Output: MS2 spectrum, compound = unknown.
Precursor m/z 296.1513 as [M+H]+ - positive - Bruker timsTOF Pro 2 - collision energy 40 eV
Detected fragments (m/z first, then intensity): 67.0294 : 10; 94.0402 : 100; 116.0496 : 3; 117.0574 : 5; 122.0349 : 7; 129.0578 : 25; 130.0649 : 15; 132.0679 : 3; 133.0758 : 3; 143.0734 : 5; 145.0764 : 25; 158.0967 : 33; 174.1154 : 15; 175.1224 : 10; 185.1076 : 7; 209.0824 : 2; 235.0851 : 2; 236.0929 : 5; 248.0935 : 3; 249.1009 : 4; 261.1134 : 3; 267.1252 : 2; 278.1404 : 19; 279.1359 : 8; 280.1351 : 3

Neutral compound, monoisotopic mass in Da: 295.1433. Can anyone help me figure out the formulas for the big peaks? 278.1404 C16H16N5+; 158.0967 C11H12N+; 145.0764 C9H9N2+; 129.0578 C9H7N+; 94.0402 C4H4N3+. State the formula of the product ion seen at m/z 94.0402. C4H4N3+. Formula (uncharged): C16H17N5O. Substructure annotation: amide; benzene ring; indole. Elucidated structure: CCCn1ccc2cc(NC(=O)c3nccnc3N)ccc21. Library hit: 3-amino-N-(1-propyl-1H-indol-5-yl)pyrazine-2-carboxamide.
